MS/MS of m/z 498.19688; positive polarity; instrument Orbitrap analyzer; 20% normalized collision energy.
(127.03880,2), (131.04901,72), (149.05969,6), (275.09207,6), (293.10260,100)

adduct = [M+NH4]+
formula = C23H28O11
rdbe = 10
smiles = COC(=O)C1=CC(O)C(O)C(OC2OC(CO)C(O)C(O)C2OC(=O)C=Cc2ccccc2)C1
